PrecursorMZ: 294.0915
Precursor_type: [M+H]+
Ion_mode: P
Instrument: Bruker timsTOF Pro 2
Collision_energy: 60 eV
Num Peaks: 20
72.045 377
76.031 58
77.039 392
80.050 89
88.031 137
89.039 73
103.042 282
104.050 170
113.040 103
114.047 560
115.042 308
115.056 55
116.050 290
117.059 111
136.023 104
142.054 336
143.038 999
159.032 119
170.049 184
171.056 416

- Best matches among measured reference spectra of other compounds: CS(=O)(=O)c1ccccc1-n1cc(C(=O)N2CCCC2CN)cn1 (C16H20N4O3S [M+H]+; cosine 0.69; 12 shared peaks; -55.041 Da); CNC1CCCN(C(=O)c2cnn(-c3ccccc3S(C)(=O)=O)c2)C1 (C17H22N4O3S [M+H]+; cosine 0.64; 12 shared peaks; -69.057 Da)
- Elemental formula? C13H15N3O3S
- Hallmark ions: 77.039 = phenyl
- Number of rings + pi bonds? 8
- Translate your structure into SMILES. c1(-n2cc(C(=O)N(C)C)cn2)ccccc1S(C)(=O)=O
